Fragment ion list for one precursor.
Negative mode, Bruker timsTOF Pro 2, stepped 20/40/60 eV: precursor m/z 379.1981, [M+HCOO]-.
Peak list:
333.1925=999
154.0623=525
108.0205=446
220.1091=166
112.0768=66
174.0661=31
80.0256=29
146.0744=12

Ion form [M+HCOO]-; neutral M computed as 379.1981 - 44.9982 = 334.1999.
Mass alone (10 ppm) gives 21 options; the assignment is C17H26N4O3, error -1.8 ppm, RDBE 7.
Main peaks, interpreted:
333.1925 C17H25N4O3-, loss of formic acid from the adduct (CH2O2)
220.1091 C11H14N3O2-, loss of C7H13NO3
154.0623 C6H8N3O2-, loss of C12H19NO3
112.0768 C6H10NO-, loss of C12H17N3O4
108.0205 C4H2N3O-, loss of C14H25NO4
Q: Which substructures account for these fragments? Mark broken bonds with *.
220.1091 *c1c(C(=O)OCC)ncn1C1CCN(*)CC1
154.0623 *n1cnc(C(=O)OCC)c1N
108.0205 *C(=O)c1ncn(*)c1N
Our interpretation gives ethyl 5-amino-1-[1-(1-methylcyclobutanecarbonyl)piperidin-4-yl]-1H-imidazole-4-carboxylate (C17H26N4O3): C1(C)(C(=O)N2CCC(n3cnc(C(=O)OCC)c3N)CC2)CCC1
